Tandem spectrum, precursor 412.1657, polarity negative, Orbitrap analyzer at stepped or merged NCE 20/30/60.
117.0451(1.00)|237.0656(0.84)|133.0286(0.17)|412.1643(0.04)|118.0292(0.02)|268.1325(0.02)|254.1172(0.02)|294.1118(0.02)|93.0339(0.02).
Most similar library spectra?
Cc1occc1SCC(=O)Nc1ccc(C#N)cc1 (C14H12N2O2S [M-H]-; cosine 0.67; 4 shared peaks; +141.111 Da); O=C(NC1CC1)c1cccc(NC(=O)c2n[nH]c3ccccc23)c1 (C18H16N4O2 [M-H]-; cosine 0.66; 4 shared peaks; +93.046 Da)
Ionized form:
[M-H]-
Elemental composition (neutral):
C25H23N3O3
What's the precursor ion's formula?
C25H22N3O3-
What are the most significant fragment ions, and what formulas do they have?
237.0656 C14H9N2O2-; 133.0286 C8H5O2-; 117.0451 C7H5N2-
Best-matching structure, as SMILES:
CCc1cccc(C)c1NC(=O)COc1ccccc1C(=O)Nc1ccc(C#N)cc1
